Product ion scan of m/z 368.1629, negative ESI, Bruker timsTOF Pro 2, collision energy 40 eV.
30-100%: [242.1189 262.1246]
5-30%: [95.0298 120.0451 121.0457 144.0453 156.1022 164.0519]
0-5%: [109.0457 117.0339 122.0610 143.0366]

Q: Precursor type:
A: [M+HCOO]-
Q: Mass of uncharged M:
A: 323.1645
Q: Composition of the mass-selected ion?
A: C17H23FN3O5-
Q: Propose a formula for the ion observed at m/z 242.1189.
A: C15H16NO2-
Q: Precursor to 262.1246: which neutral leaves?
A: C2H6N2O3
Q: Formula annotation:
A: C16H22FN3O3
Q: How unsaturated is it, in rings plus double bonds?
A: 7
Q: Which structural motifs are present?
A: amide, urea, benzene ring, aryl fluoride
Q: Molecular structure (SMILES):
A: CC(NC(=O)CC(NC(N)=O)c1ccccc1F)C1CCCO1
